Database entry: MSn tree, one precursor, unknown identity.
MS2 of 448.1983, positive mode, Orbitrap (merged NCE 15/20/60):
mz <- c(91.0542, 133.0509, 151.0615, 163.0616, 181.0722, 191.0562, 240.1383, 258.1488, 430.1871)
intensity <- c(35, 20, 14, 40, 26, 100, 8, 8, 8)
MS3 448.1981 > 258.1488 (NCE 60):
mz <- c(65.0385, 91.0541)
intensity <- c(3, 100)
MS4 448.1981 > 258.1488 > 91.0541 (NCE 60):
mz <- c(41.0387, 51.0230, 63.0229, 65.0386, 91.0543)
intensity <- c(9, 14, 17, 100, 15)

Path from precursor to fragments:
C24H26N5O4+ -(C8H6N4O2)-> C16H20NO2+ -(C9H13NO2)-> C7H7+
Ion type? [M+H]+. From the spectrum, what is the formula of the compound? C24H25N5O4. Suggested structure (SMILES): COc1cccc(C(O)CN(Cc2ccccc2)C(=O)Cn2cnc3c(cnn3C)c2=O)c1.
